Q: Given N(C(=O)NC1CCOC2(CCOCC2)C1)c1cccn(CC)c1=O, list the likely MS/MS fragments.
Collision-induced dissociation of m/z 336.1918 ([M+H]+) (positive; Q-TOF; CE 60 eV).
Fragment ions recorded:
msms = [
    (66.034,8),
    (82.052,3),
    (83.061,4),
    (91.029,7),
    (93.045,80),
    (94.064,6),
    (96.079,4),
    (106.053,3),
    (109.039,27),
    (110.049,12),
    (111.055,100),
    (119.021,4),
    (119.026,8),
    (121.083,3),
    (137.035,89),
    (139.087,93),
    (155.060,10),
    (165.064,10),
    (165.068,10),
    (171.056,5)
]
